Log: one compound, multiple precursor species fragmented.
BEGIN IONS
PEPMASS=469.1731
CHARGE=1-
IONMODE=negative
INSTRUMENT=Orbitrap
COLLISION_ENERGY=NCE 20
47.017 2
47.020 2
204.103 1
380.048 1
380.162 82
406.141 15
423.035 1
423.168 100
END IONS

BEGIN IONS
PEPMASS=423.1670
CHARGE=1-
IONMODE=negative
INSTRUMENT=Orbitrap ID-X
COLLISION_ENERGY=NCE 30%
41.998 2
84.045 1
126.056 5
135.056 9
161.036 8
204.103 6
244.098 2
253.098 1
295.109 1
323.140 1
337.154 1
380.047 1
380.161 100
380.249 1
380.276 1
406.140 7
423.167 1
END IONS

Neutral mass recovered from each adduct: 424.1749 from 469.1731 as [M+HCOO]-, 424.1743 from 423.1670 as [M-H]-.
formula	C22H24N4O5
fragments	from the [M+HCOO]- precursor, 423.168 C22H23N4O5-, 406.141 C22H20N3O5-, 380.162 C21H22N3O4-
smiles	COc1ccc(C2C(C(=O)Nc3cccc(C(=O)NC(N)=O)c3)CCC(=O)N2C)cc1
